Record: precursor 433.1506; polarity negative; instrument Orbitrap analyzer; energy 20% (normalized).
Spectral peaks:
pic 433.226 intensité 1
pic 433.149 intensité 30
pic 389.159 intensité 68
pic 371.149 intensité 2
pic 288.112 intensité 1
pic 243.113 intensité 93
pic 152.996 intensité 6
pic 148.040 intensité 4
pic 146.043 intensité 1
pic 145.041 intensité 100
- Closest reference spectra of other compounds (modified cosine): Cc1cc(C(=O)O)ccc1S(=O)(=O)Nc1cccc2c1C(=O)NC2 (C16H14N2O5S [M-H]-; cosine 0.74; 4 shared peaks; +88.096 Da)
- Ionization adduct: [M-H]-
- Monoisotopic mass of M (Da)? 434.1590
- Formula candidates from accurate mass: C23H22N4O5 (-2.6 ppm), C16H36ClN2O3PS2 (-3.4 ppm), C16H27F4N2O5P (-3.4 ppm); 108 CHNOPSFCl formulas within 5 ppm
- Determine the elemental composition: C23H22N4O5
- Output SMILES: C1(=O)N2c3ccccc3C(O)(CC(C(=O)O)n3cnc4ccccc4c3=O)C2NC1(C)C
- Identify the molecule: Tryptoquivaline Q
